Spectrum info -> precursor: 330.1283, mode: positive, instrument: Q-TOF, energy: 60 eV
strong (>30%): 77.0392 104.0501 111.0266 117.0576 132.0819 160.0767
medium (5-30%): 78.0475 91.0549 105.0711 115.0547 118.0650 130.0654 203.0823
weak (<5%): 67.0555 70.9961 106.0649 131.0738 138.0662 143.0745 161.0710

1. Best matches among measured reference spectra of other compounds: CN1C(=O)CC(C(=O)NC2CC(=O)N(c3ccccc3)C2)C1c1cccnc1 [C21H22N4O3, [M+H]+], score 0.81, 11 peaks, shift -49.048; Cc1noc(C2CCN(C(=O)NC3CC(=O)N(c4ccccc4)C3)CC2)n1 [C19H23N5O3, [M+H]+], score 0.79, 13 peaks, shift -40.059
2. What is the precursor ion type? [M+H]+
3. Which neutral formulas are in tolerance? C22H16FNO (-1.7 ppm), C17H19N3O2S (+3.7 ppm), C10H19F3N5O2P (-5.5 ppm), C10H22ClFN5O2P (+8.1 ppm), C22H19NS (-8.5 ppm); 52 CHNOPSFCl formulas within 10 ppm
4. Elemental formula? C17H19N3O2S
5. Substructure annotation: lactam; urea; benzene ring; thiophene
6. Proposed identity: 3-[(5-methylthiophen-2-yl)methyl]-1-(5-oxo-1-phenylpyrrolidin-3-yl)urea
7. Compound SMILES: Cc1ccc(CNC(=O)NC2CC(=O)N(c3ccccc3)C2)s1
